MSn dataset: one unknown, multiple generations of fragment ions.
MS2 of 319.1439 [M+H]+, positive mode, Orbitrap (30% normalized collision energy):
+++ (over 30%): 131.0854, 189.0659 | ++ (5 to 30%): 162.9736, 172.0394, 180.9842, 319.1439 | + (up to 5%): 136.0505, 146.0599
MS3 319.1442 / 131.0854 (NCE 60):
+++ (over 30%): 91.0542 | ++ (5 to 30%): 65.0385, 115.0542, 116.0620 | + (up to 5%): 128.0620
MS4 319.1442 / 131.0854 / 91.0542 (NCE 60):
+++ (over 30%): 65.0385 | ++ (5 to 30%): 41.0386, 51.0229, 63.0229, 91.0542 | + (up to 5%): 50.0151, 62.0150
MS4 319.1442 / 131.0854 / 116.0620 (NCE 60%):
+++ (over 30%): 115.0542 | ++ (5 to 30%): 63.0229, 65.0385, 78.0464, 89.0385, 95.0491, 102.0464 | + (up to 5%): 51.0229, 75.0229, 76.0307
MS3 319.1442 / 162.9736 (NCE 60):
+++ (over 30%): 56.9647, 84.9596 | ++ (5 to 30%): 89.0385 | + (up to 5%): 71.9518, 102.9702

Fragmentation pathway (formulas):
C20H19N2O2+, minus C10H8N2O2 gives C10H11+, minus C3H4 gives C7H7+
C20H19N2O2+, minus C10H8N2O2 gives C10H11+, minus CH3 gives C9H8+
Formula	C20H18N2O2
Smiles	CC1Cc2ccccc2C1NC(=O)c1c[nH]c(=O)c2ccccc12
